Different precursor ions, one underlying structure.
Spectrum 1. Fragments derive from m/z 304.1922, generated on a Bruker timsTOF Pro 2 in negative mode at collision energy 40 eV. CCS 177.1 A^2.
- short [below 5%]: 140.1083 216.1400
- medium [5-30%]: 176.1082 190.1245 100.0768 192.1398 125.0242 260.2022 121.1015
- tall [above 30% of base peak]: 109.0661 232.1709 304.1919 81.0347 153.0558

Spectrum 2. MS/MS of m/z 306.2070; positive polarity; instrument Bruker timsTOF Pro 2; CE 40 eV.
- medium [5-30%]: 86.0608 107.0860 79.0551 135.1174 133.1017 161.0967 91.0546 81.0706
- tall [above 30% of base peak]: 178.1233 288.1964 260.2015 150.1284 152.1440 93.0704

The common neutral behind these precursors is 305.1995 from 304.1922 as [M-H]-; 305.1997 from 306.2070 as [M+H]+.
- Elemental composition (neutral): C18H27NO3
- What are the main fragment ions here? from the [M-H]- precursor, 232.1709 C15H22NO-; 176.1082 C11H14NO-; 153.0558 C8H9O3-; 109.0661 C7H9O-; 81.0347 C5H5O-
- Propose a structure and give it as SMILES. O=C(O)CC1(CC(=O)N2CCCC3(CC=CCC3)C2)CCC1
- So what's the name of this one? 2-[1-(2-{2-azaspiro[5.5]undec-8-en-2-yl}-2-oxoethyl)cyclobutyl]acetic acid
